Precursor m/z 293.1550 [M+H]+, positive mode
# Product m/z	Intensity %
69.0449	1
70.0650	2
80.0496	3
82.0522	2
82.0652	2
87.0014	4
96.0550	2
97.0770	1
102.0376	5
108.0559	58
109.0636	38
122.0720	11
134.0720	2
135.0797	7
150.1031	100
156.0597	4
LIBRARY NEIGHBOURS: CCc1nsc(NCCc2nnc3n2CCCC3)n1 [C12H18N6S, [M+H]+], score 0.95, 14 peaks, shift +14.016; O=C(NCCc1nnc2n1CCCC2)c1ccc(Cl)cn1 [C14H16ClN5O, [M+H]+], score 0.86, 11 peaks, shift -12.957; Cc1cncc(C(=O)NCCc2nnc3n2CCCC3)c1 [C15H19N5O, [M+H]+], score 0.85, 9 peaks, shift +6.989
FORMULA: C13H20N6S
NAME: 3-(propan-2-yl)-N-(2-{5H,6H,7H,8H-[1,2,4]triazolo[4,3-a]pyridin-3-yl}ethyl)-1,2,4-thiadiazol-5-amine
SMILES: CC(C)c1nsc(NCCc2nnc3n2CCCC3)n1
INSTRUMENT: Bruker timsTOF Pro 2
COLLISION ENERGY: 60 eV
CCS: 170.7
